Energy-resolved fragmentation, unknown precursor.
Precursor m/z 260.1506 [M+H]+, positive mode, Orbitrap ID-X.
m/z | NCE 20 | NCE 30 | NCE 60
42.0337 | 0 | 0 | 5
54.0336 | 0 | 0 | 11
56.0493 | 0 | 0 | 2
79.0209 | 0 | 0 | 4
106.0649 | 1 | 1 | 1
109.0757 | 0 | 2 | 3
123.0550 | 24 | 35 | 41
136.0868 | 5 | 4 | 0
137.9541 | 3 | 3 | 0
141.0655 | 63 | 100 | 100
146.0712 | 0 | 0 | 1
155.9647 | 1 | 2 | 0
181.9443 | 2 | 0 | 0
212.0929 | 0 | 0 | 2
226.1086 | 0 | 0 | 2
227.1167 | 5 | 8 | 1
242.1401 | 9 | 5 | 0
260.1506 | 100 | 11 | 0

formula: C13H17N5O
smiles: Cc1cc(C(=O)Nc2cccnc2N(C)C)nn1C
